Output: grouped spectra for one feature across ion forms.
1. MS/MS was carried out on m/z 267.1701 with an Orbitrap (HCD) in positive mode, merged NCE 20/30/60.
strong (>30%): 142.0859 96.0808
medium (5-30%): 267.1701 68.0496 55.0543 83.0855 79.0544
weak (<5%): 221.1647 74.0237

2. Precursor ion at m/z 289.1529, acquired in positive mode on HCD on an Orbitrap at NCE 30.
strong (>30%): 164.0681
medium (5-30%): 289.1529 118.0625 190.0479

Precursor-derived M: 266.1628 from 267.1701 as [M+H]+; 266.1637 from 289.1529 as [M+Na]+.
Elemental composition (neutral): C14H22N2O3. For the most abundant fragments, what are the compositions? from the [M+Na]+ precursor, 190.0479 C8H9NNaO3+; 164.0681 C7H11NNaO2+; 118.0625 C6H9NNa+. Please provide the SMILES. O=C(O)C1C2CCC(C2)N1C(=O)NC1CCCCC1.
